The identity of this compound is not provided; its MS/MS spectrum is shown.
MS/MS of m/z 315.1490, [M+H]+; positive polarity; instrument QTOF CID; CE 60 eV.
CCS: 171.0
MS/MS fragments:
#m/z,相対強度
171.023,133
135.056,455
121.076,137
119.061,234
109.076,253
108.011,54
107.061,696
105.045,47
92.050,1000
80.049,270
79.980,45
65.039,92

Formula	C13H22N4O3S
Groups	amide; sulfonamide; pyridine
Smiles	CCN(CC)S(=O)(=O)N(C)CC(=O)Nc1ccc(C)cn1
